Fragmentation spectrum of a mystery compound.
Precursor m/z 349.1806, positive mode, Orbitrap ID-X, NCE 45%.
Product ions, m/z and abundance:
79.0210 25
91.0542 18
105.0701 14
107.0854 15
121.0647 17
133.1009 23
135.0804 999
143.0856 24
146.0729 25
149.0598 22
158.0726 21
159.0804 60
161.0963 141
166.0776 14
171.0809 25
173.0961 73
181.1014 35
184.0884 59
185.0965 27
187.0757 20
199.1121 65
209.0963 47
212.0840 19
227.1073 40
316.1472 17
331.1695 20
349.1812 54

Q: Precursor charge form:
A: [M+H]+
Q: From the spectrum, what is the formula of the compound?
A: C23H24O3
Q: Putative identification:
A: Pentagamavunon-1
Q: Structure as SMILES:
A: Cc1cc(C=C2CCC(=Cc3cc(C)c(O)c(C)c3)C2=O)cc(C)c1O
